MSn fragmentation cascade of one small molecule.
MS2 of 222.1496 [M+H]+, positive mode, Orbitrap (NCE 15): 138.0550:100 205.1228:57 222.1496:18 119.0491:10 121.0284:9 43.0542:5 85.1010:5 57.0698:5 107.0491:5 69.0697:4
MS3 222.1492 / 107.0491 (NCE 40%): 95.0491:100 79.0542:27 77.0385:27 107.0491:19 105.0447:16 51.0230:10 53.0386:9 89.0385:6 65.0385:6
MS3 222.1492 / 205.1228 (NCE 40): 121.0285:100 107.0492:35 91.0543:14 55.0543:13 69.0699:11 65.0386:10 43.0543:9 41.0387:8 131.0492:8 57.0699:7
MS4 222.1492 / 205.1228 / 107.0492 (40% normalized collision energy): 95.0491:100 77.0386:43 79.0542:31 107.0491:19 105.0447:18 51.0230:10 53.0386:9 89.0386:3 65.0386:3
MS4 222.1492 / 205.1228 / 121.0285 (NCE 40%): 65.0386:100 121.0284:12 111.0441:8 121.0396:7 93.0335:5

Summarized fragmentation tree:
C13H20NO2+, minus C6H13NO gives C7H7O+
C13H20NO2+, minus H3N gives C13H17O2+, minus C6H10O gives C7H7O+
C13H20NO2+, minus H3N gives C13H17O2+, minus C6H12 gives C7H5O2+
1. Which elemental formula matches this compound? C13H19NO2
2. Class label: Phenol ethers
3. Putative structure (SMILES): CCCCCCOc1ccccc1C(N)=O
4. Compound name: exalamide
